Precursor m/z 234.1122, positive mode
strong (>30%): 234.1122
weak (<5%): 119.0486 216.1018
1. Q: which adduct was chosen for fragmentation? [M+H]+
2. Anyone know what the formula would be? C13H15NO3
3. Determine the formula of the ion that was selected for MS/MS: C13H16NO3+
4. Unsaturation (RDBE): 7
5. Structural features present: carboxylic acid, aniline nitrogen, benzene ring, morpholine
6. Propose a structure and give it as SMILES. O=C(O)c1ccc(N2CC3CCC(C2)O3)cc1
7. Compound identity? 4-{8-oxa-3-azabicyclo[3.2.1]octan-3-yl}benzoic acid
8. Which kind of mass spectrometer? Orbitrap ID-X
9. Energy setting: 20% (normalized)
